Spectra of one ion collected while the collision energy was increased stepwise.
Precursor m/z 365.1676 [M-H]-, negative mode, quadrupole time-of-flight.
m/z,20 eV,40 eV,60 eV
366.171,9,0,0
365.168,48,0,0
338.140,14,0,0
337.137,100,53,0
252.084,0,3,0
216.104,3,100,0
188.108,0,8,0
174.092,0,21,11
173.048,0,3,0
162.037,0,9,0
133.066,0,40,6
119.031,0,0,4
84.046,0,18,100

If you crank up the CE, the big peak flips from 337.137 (C20H18FN2O2-) to 84.046 (C4H6NO-).
fragments	337.137 C20H18FN2O2-; 174.092 C11H12NO-; 84.046 C4H6NO-
formula	C22H23FN2O2
smiles	O=C(NC1(c2ccc(F)cc2)CCC1)c1cccc(CN2CCCC2=O)c1
